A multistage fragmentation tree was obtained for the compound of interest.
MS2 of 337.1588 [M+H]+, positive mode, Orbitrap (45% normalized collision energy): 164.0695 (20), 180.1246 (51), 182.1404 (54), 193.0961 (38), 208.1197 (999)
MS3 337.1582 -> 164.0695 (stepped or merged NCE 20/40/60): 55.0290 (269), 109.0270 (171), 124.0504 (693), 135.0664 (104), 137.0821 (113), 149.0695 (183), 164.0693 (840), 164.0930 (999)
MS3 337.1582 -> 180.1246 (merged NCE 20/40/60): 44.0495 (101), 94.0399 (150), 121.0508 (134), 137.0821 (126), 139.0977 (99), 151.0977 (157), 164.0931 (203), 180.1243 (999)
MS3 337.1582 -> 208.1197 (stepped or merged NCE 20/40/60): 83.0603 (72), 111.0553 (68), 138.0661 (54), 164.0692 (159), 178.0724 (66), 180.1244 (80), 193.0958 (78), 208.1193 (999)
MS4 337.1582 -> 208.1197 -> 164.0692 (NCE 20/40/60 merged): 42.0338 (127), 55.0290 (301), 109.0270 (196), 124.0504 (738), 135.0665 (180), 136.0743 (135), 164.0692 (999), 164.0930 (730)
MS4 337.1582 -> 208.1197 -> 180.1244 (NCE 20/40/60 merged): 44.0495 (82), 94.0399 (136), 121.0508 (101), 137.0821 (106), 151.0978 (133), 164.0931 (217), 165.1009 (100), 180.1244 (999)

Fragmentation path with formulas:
C15H19F2N6O+ -(C8H11F2N2)-> C7H8N4O+
C15H19F2N6O+ -(C7H5F2NO)-> C8H14N5+
C15H19F2N6O+ -(C6H5F2N)-> C9H14N5O+ -(C2H6N)-> C7H8N4O+
C15H19F2N6O+ -(C6H5F2N)-> C9H14N5O+ -(CO)-> C8H14N5+
Question: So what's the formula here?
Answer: C15H18F2N6O
Question: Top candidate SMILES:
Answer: c1(F)cc(F)cc(NC(=O)Nc2cnc(N(C)C)nc2N(C)C)c1
